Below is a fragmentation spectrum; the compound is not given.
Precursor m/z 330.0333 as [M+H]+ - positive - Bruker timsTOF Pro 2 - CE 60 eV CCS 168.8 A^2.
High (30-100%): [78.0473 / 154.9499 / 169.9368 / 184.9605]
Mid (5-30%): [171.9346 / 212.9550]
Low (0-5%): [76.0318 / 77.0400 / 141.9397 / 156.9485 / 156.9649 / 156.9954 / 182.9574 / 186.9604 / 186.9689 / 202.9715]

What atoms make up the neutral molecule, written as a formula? C13H16BrNO4
Which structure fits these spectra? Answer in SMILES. COc1cc(Br)cc(C(=O)N2CC(O)CC2CO)c1
Substance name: (3S,5S)-1-(3-bromo-5-methoxybenzoyl)-5-(hydroxymethyl)pyrrolidin-3-ol
